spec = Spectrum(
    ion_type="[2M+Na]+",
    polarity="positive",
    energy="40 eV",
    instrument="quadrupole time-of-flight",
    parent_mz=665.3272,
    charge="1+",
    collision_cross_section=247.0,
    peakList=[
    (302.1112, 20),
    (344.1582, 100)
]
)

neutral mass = 321.1689
precursor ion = C32H46N6NaO8+
formula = C16H23N3O4
smiles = COCC1(C(N)=O)CCCN1C(=O)c1cccnc1OC(C)C
name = 2-(methoxymethyl)-1-[2-(propan-2-yloxy)pyridine-3-carbonyl]pyrrolidine-2-carboxamide
